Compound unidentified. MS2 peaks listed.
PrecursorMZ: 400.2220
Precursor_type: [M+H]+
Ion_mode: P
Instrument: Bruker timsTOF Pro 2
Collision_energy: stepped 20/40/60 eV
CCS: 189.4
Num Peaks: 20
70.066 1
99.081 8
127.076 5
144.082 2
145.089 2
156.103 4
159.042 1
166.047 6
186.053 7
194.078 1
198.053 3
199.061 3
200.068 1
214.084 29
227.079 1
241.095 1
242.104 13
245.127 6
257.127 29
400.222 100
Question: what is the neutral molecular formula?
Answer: C20H28F3N3O2
Question: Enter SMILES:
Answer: COCC1(C(=O)NCc2cc(C(F)(F)F)ccc2N2CCN(C)CC2)CCC1
